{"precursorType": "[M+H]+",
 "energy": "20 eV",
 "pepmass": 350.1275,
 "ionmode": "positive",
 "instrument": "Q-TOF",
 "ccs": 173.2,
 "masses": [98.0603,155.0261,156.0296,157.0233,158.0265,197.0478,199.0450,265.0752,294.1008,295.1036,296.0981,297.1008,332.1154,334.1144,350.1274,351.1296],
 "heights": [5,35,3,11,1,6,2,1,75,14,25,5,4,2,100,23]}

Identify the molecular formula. C17H20ClN3O3. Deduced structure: C1CC(c2nc(Cc3cc(Cl)ccc3OC)no2)CN1C(=O)CC.
